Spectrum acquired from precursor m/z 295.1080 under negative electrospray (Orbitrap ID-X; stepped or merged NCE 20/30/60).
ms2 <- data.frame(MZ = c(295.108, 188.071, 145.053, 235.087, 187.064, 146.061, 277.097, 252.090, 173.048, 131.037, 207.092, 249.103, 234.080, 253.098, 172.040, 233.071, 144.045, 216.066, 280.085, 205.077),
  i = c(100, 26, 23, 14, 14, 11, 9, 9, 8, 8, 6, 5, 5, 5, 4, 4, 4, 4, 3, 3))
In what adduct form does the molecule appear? [M-H]-
Neutral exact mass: 296.1161
Candidate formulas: C13H20F3O2P (-0.1 ppm), C9H20N4O5S (-0.6 ppm), C17H16N2O3 (-2.8 ppm), C8H18FN6O3P (-3.1 ppm); 17 CHNOPSFCl formulas within 5 ppm
MolecularFormula: C17H16N2O3
Product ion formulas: 235.087 C15H11N2O-, 188.071 C11H10NO2-, 145.053 C9H7NO-
What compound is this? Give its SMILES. c1ncccc1C(O)c1cc(O)cc(-c2c(C)noc2C)c1
Can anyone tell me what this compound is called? OXFBD04
